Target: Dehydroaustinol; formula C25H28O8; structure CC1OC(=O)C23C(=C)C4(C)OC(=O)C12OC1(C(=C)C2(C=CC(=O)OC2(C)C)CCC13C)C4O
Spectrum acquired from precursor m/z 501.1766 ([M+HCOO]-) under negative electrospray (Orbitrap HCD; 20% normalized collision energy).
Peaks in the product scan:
No.;Peak m/z;intensity;label
1;44.9978;34.0;CHO2-
2;85.0290;4.5;C4H5O2-
3;117.0189;8.7;
4;179.0712;3.4;C10H11O3-
5;203.0545;3.9;
6;311.1631;10.9;C20H23O3-
7;355.1523;16.5;C21H23O5-
8;367.1888;24.5;C23H27O4-
9;381.1896;4.1;
10;411.1794;25.9;C24H27O6-
11;455.1690;100.0;C25H27O8-
12;501.1741;8.6;
